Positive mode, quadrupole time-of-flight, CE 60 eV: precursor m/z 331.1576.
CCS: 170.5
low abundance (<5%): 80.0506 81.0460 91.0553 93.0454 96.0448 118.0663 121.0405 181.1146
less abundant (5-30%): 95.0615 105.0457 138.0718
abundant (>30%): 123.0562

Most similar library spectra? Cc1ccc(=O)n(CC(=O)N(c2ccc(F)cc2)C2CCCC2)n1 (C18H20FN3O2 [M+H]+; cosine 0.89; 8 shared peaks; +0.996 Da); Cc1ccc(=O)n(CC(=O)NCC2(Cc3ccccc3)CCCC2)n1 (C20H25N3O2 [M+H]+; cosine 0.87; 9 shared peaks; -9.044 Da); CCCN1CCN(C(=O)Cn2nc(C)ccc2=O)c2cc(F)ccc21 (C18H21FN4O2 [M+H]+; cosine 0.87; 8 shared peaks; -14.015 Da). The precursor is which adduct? [M+H]+. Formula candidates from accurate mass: C17H19FN4O2 (+3.4 ppm), C9H24ClFN8S (-4.2 ppm), C12H17F3N8 (-7.6 ppm), C12H28ClN2O4P (+8.5 ppm); 48 CHNOPSFCl formulas within 10 ppm. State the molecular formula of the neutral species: C17H19FN4O2. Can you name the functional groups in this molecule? amide; aniline nitrogen; benzene ring; piperazine; aryl fluoride. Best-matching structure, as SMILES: Cc1ccc(=O)n(CC(=O)N2CCN(c3ccccc3F)CC2)n1.
